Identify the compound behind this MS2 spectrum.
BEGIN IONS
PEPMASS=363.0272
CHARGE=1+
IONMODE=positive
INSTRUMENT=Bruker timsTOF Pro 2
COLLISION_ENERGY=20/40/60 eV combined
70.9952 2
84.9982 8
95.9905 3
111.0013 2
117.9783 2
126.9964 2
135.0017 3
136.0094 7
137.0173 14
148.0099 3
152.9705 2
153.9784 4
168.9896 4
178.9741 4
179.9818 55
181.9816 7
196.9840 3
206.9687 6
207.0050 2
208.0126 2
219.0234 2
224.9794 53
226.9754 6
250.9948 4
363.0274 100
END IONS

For [M+H]+ the neutral molecule weighs 363.0272 - 1.0073 = 362.0199.
Elemental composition C16H11FN2O3S2 (+1.1 ppm, RDBE 12), picked from 173 formulas within 10 ppm.
Taking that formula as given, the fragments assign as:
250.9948 C10H7N2O2S2+, loss of C6H5FO
206.9687 C8H3N2OS2+, loss of C8H9FO2
Formula C16H11FN2O3S2 - structure O=C(OCCOc1ccccc1F)c1cc2c(nc3sccn32)s1.
